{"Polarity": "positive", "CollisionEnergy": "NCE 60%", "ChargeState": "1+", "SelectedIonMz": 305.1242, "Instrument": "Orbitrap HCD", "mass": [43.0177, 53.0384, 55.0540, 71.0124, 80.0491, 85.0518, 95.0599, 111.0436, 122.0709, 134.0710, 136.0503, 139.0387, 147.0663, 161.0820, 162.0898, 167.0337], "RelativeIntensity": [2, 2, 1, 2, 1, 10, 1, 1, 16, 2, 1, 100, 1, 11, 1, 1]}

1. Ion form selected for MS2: [M+H]+
2. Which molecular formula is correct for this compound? C14H16N4O4
3. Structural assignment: Cc1cc(=O)c(OCC(=O)NCCNc2ncccn2)co1
